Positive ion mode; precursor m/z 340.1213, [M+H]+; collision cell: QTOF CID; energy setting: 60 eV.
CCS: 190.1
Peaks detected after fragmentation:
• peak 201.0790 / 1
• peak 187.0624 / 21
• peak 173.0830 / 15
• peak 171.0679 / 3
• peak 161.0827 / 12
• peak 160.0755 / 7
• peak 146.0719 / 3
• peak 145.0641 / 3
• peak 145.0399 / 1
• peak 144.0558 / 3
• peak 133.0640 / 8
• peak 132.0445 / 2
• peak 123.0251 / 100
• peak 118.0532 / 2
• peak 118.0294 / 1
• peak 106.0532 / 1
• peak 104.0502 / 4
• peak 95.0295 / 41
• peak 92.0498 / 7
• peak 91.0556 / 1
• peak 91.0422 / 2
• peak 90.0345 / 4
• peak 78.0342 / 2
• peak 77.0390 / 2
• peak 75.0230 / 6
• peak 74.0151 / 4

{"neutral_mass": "339.1132", "precursor_ion": "C17H15FN5O2+", "fragments": "161.0827 C8H9N4+, 123.0251 C7H4FO+, 95.0295 C6H4F+", "formula": "C17H14FN5O2", "rdbe": "13", "groups": "amide; benzene ring; aryl fluoride", "smiles": "O=C(CNC(=O)c1ccccc1F)Nc1cccc(-n2cnnc2)c1"}
